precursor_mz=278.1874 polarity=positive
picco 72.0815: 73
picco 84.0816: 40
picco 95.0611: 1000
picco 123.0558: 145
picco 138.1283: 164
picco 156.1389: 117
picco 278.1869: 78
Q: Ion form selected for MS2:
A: [M+H]+
Q: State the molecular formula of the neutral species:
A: C15H23N3O2
Q: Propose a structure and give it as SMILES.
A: Cn1cc(CC(=O)N2CC(C)(C)OC3CCCC32)cn1
Q: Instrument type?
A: Bruker timsTOF Pro 2
Q: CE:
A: 40 eV
